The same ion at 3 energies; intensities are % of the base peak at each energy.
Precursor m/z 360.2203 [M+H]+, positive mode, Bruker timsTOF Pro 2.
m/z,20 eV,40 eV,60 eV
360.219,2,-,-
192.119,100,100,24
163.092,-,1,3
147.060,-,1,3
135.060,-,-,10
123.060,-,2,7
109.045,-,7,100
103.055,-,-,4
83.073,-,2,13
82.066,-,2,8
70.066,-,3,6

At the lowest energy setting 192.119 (C12H15FN+) is the base peak; at the highest, 109.045 (C7H6F+) is.
{"fragments": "192.119 C12H15FN+; 109.045 C7H6F+; 83.073 C5H9N+", "formula": "C19H26FN5O", "smiles": "Fc1cccc(CC2CCCN2Cc2nnnn2CC2CCOCC2)c1"}
